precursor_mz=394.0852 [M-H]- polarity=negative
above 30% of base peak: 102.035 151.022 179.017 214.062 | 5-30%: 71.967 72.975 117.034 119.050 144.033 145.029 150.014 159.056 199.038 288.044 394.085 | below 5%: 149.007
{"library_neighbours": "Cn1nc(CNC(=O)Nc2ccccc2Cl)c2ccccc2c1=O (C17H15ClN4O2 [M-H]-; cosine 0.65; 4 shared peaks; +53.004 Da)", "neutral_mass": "395.0940", "formula": "C20H17N3O4S", "fragments": "179.017 C9H7O2S-, 159.056 C9H7N2O-, 151.022 C8H7OS-", "class": "Diazanaphthalenes / Benzodiazines", "smiles": "Cn1c(COc2ccc(CC3SC(=O)NC3=O)cc2)nc2ccccc2c1=O", "name": "Balaglitazone", "instrument": "Orbitrap ID-X, MSn scans merged into one pseudo-MS2", "collision_energy": "NCE 20/30/40/60 merged"}
